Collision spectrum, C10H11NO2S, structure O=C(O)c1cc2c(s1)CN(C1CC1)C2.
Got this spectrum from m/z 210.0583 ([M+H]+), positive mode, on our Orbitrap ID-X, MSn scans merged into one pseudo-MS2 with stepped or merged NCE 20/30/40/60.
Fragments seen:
44.9793 20
65.0385 11
67.0541 10
77.0385 15
79.0541 37
95.0491 18
123.0263 100
127.0212 13
134.0185 7
147.0263 25
149.0057 8
149.0421 18
155.0161 77
167.0163 60
181.0321 9
210.0587 15
